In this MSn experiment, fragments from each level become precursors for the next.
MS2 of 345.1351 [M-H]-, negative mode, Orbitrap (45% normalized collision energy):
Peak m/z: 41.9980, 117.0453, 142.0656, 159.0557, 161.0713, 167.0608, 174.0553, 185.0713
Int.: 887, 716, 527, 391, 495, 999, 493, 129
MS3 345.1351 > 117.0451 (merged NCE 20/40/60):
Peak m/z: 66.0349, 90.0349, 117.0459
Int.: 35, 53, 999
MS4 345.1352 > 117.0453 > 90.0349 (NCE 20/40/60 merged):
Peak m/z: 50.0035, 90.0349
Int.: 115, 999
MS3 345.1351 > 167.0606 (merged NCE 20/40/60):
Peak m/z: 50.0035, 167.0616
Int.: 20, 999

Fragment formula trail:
C20H17N4O2- -(C13H12N2O2)-> C7H5N2- -(CHN)-> C6H4N-
C20H17N4O2- -(C9H10N2O2)-> C11H7N2-
Write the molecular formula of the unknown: C20H18N4O2
Compound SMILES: CC(=O)Nc1ccc(C=NNC(=O)c2cc3ccccc3nc2C)cc1
